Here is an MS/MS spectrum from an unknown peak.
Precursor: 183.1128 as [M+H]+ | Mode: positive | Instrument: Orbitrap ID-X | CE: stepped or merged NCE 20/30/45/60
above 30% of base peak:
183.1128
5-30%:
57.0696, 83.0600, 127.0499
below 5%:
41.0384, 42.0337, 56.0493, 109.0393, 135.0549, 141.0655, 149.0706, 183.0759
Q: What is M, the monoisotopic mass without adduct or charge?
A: 182.1055
Q: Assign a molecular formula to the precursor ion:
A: C9H15N2O2+
Q: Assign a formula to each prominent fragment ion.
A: 149.0706 C8H9N2O+; 127.0499 C5H7N2O2+; 109.0393 C5H5N2O+; 83.0600 C4H7N2+; 57.0696 C4H9+
Q: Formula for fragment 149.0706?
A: C8H9N2O+
Q: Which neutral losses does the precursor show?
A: C4H8 (butene) to 127.0499
Q: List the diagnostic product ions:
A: 57.0696 = butyl cation
Q: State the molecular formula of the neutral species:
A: C9H14N2O2
Q: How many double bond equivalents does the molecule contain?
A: 4
Q: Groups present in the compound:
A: carboxylic acid, pyrazole
Q: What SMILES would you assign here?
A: Cn1cc(C(=O)O)c(C(C)(C)C)n1
